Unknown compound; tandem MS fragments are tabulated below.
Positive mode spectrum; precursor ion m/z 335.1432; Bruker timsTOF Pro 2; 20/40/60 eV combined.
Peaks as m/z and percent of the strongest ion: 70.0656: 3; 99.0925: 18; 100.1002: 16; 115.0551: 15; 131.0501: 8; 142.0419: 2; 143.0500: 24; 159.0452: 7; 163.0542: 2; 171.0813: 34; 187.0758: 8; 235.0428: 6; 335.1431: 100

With [M+H]+ as the ion type, we get M = 335.1432 - 1.0073 = 334.1359.
formula_candidates=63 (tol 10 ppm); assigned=C17H22N2O3S; error=+2.4 ppm; rdbe=8
The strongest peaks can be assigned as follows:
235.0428 C12H11O3S+, loss of C5H12N2
171.0813 C12H11O+, loss of C5H12N2O2S
143.0500 C10H7O+, loss of C7H16N2O2S
115.0551 C9H7+, loss of C8H16N2O3S
100.1002 C5H12N2+, loss of C12H11O3S
99.0925 C5H11N2+, loss of C12H12O3S
The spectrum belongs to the C17H22N2O3S compound CCOc1ccc2cc(S(=O)(=O)N3CCN(C)CC3)ccc2c1.
